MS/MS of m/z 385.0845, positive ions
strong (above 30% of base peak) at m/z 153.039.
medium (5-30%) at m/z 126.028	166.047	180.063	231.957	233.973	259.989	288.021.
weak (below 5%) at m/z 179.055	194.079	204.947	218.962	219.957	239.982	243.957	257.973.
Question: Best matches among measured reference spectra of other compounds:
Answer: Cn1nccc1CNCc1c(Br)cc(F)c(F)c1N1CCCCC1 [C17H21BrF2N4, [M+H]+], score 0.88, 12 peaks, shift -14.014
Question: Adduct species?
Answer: [M+H]+
Question: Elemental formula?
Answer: C16H19BrF2N4
Question: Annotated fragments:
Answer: 288.021 C12H13BrF2N+, 233.973 C8H7BrF2N+, 231.957 C8H5BrF2N+
Question: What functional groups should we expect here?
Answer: secondary amine, aniline nitrogen, benzene ring, piperidine, pyrazole, aryl fluoride, aryl bromide
Question: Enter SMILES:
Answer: Fc1cc(Br)c(CNCc2cc[nH]n2)c(N2CCCCC2)c1F
Question: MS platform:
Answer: Bruker timsTOF Pro 2
Question: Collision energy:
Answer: 60 eV
Question: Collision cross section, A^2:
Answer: 173.9
